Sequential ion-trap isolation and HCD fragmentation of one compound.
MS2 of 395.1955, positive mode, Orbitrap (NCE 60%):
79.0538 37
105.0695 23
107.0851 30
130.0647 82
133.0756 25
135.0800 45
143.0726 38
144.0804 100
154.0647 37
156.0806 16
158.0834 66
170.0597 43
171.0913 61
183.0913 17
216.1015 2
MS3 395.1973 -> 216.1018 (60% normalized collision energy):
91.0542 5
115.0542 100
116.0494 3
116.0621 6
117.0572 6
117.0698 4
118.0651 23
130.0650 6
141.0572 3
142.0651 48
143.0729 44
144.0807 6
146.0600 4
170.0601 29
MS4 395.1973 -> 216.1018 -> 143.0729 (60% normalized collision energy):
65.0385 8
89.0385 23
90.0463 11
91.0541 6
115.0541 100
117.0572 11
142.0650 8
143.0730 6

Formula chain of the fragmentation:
C23H27N2O4+ -(C10H13NO2)-> C13H14NO2+ -(C3H5O2)-> C10H9N+
{"adduct": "[M+H]+", "formula": "C23H26N2O4", "smiles": "CCOC(=O)C(Cc1c[nH]c2ccccc12)NC(=O)COc1ccc(CC)cc1"}
